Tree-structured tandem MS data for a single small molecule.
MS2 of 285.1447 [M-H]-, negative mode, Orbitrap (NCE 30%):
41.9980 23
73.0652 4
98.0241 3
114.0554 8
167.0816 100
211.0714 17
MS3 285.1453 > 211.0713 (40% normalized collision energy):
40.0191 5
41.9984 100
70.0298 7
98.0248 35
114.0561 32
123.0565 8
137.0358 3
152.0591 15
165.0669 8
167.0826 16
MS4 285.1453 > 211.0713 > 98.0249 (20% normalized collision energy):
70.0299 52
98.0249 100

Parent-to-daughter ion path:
C13H21N2O5- -(C4H10O)-> C9H11N2O4- -(C5H7NO2)-> C4H4NO2-
{"formula": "C13H22N2O5", "name": "Boc-ala-pro-oh", "smiles": "CC(NC(=O)OC(C)(C)C)C(=O)N1CCCC1C(=O)O"}
